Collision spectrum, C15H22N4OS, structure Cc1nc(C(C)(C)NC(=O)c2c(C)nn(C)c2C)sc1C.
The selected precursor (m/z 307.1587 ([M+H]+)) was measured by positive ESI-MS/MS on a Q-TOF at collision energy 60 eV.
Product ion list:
       m/z     Height
   137.072        100
   154.069         51
    87.027         19
   114.038         11
    79.055          3
   126.038          3
    85.012          2
